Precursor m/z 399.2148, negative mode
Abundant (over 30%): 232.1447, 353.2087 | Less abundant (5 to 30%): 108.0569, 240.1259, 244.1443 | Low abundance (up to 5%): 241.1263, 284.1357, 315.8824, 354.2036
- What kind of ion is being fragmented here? [M+HCOO]-
- Formula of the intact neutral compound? C19H26N6O
- Give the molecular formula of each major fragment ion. 353.2087 C19H25N6O-; 244.1443 C14H18N3O-; 240.1259 C13H14N5-; 232.1447 C13H18N3O-; 108.0569 C5H6N3-
- Neutral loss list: CH2O2 (formic acid from the adduct) to 353.2087
- Propose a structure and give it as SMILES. Cc1cncc(N2CCCC(c3n[nH]cc3NC(=O)C3CCCC3)C2)n1
- Give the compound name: N-{3-[1-(6-methylpyrazin-2-yl)piperidin-3-yl]-1H-pyrazol-4-yl}cyclopentanecarboxamide
- MS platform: Bruker timsTOF Pro 2
- Which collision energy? 40 eV
- CCS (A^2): 278.3
